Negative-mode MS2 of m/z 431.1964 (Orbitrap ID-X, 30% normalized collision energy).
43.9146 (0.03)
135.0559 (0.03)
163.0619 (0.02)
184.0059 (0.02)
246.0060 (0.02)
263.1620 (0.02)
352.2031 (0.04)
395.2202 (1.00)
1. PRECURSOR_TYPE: [M+Cl]-
2. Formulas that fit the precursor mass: C17H33FN2O7 (-0.5 ppm), C21H28N6O2 (-0.9 ppm), C13H30ClFN10O (-1.7 ppm), C16H31F3N6S (-3.3 ppm); 32 CHNOPSFCl formulas within 5 ppm
3. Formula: C21H28N6O2
4. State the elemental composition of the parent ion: C21H28ClN6O2-
5. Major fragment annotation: 395.2202 C21H27N6O2-; 135.0559 C7H7N2O-
6. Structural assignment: O=C(NC1CCN(C(=O)CCc2ccccc2)CC1)C1CCc2nnnn2CC1
